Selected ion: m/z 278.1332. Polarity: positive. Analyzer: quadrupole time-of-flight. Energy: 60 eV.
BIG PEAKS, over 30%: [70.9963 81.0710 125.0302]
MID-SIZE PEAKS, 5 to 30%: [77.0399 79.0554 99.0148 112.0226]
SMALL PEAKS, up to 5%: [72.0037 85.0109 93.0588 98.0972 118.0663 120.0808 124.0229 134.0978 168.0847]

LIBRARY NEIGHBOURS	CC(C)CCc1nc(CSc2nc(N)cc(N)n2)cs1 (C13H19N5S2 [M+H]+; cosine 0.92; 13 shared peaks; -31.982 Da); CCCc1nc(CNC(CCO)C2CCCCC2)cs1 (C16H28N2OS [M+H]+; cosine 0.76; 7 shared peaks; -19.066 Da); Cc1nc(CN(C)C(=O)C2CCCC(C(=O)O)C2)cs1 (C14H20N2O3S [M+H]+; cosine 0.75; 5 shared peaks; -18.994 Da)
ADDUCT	[M+H]+
NEUTRAL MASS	277.1249
FORMULA	C14H19N3OS
SMILES	Cc1ccc(=O)n(Cc2csc(CCC(C)C)n2)n1
